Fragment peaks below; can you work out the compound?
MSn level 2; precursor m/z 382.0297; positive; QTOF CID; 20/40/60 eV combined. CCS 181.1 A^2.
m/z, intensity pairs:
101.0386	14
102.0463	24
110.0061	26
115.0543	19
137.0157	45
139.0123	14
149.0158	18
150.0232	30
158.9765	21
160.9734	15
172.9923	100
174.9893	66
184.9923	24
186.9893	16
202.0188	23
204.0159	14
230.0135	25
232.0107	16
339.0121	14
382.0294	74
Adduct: [M+H]+
Neutral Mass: 381.0218
Formula: C15H13Cl2N5OS
Groups: amide; benzene ring; thiophene; aryl chloride
Smiles: C(C(=O)NCCc1ccc(Cl)cc1Cl)n1nnc(-c2cccs2)n1
